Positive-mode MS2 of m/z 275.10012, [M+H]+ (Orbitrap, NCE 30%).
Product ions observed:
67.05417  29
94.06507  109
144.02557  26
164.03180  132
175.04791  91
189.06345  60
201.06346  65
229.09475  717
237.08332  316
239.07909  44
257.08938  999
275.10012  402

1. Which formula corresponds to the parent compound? C12H13F3N2O2
2. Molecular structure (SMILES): O=C(O)C1CCCN(c2ncccc2C(F)(F)F)C1
3. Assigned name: 1-[3-(trifluoromethyl)pyridin-2-yl]piperidine-3-carboxylic acid
